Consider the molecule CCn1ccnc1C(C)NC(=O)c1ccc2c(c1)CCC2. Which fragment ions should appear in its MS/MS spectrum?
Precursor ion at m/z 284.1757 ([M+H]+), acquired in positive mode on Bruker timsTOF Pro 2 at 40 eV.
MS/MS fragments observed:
S (30-100%)	95.0612 [C5H7N2+] 123.0925 [C7H11N2+] 145.0659 [C10H9O+]
M (5-30%)	115.0553 [C9H7+] 117.0706 [C9H9+]
W (0-5%)	91.0553 [C7H7+] 97.0768 [C5H9N2+] 108.0689 [C6H8N2+]
